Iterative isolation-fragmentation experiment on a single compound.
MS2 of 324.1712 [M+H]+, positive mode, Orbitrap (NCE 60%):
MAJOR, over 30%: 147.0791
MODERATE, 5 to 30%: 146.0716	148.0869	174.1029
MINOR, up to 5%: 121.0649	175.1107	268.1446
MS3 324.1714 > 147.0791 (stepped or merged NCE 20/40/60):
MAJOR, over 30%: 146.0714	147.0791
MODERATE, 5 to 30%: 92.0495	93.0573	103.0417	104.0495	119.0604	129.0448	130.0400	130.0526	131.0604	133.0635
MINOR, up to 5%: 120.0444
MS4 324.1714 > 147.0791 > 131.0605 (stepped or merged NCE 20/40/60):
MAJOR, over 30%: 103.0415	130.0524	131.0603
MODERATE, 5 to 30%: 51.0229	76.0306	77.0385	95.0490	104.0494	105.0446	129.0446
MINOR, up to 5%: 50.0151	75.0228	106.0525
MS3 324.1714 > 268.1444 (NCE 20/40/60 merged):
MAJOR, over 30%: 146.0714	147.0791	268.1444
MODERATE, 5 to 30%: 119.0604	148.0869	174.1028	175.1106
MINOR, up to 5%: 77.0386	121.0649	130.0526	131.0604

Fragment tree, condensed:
C19H22N3O2+ -(C11H13O2)-> C8H9N3+ -(H2N)-> C8H7N2+
C19H22N3O2+ -(C3H4O)-> C16H18N3O+
formula	C19H21N3O2
smiles	CCC(=O)N=c1n(C)c2ccccc2n1CCOc1ccccc1
